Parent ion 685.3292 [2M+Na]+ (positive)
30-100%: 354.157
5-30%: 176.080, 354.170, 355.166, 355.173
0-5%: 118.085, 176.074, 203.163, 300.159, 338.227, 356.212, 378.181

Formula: C18H22FN3O2
Precursor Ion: C36H44F2N6NaO4+
Smiles: CC(C)c1nc(C(=O)NC2(c3ccc(F)cc3)CCOCC2)c[nH]1
Instrument: Bruker timsTOF Pro 2
Collision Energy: 20/40/60 eV combined
